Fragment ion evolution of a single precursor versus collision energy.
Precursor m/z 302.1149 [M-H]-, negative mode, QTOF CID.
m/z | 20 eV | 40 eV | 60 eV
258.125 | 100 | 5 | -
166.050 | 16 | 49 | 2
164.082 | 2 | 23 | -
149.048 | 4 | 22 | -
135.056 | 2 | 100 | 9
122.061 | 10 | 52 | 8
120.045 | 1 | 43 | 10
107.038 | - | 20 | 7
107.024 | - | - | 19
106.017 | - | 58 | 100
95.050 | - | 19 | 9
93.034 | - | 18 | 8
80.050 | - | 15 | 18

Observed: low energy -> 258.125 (C14H16N3O2-) base peak; high energy -> 106.017 (C5H2N2O-) base peak.
{"fragments": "258.125 C14H16N3O2-; 166.050 C8H8NO3-; 164.082 C8H10N3O-; 149.048 C8H7NO2-; 135.056 C7H7N2O-; 122.061 C7H8NO-; 120.045 C7H6NO-; 107.038 C6H5NO-", "formula": "C15H17N3O4", "smiles": "CCn1cc(CC(=O)N2CCc3occc3C2C(=O)O)cn1"}
